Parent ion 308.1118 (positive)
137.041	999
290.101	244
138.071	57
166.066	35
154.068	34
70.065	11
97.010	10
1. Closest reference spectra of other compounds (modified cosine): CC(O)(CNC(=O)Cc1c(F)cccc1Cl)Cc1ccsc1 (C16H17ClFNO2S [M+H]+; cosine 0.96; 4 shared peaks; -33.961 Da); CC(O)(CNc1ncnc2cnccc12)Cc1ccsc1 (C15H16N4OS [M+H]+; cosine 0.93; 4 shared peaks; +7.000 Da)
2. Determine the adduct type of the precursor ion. [M+H]+
3. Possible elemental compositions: C7H20F2N5O2PS (+0.6 ppm), C16H18FNO2S (+1.0 ppm), C11H21F4NS2 (-2.1 ppm), C15H17NO6 (-3.5 ppm); 16 CHNOPSFCl formulas within 5 ppm
4. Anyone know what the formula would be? C16H18FNO2S
5. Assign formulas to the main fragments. 290.101 C16H17FNOS+, 166.066 C9H9FNO+, 138.071 C8H9FN+, 137.041 C8H9S+
6. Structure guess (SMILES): CC(O)(CNC(=O)Cc1ccc(F)cc1)Cc1ccsc1
7. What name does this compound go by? 2-(4-fluorophenyl)-N-{2-hydroxy-2-[(thiophen-3-yl)methyl]propyl}acetamide
8. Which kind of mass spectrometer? Orbitrap ID-X
9. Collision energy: NCE 20
